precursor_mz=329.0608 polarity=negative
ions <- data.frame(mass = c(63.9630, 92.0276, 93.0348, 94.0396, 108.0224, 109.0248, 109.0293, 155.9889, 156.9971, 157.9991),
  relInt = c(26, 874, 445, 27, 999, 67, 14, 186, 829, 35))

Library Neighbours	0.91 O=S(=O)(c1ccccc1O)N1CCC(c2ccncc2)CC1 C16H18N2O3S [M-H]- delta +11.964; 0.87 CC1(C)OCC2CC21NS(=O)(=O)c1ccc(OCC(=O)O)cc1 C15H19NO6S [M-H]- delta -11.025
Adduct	[M-H]-
Candidate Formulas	C16H14N2O4S (+2.0 ppm), C11H15ClN6O2S (+4.6 ppm), C14H11FN6OS (-5.5 ppm), C8H19ClN6O2S2 (-5.7 ppm), C11H12F2N6O2S (-9.0 ppm); 93 CHNOPSFCl formulas within 10 ppm
Formula	C16H14N2O4S
Fragments	156.9971 C6H5O3S-, 93.0348 C6H5O-, 92.0276 C6H4O-
Smiles	O=S(=O)(Cc1nnc(Cc2ccccc2)o1)c1ccc(O)cc1
Instrument	Bruker timsTOF Pro 2
Collision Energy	40 eV
Ccs	169.7
